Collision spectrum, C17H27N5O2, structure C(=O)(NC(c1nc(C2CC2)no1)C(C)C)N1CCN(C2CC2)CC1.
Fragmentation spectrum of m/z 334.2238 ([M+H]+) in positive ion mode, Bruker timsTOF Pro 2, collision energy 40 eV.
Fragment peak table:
30-100% at m/z 127.124 [C7H15N2+] / 153.103 [C8H13N2O+].
5-30% at m/z 98.097 [C6H12N+] / 72.081 [C4H10N+] / 84.081 [C5H10N+] / 84.068 [C4H8N2+] / 82.065 [C5H8N+] / 125.108 [C7H13N2+].
0-5% at m/z 110.061 [C6H8NO+] / 109.041 [C5H5N2O+] / 83.060 [C4H7N2+] / 124.100 [C7H12N2+] / 70.066 [C4H8N+] / 85.076 [C4H9N2+] / 108.081 [C7H10N+] / 97.076 [C5H9N2+].
CCS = 180.7
